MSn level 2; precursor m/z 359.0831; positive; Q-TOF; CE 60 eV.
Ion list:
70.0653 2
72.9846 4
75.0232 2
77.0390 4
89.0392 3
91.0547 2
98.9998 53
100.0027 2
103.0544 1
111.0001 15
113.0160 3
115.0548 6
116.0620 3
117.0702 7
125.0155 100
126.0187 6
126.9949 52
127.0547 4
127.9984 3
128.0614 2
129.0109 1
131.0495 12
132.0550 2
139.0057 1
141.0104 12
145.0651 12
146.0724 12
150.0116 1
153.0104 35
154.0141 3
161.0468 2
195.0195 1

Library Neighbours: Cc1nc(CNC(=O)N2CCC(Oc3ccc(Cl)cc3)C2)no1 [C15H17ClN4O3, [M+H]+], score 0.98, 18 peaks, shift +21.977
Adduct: [M+H]+
Candidate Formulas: C15H16ClF5O2 (-0.2 ppm), C15H19ClN2O4S (+1.2 ppm), C18H18ClF3S (-3.2 ppm), C16H20ClFN2S2 (+5.0 ppm), C15H22Cl2F2OS (+6.1 ppm); 137 CHNOPSFCl formulas within 10 ppm
Formula: C15H19ClN2O4S
Precursor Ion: C15H20ClN2O4S+
Rdbe: 7
Smiles: O=C(NC1CCS(=O)(=O)C1)N1CCC(Oc2ccc(Cl)cc2)C1
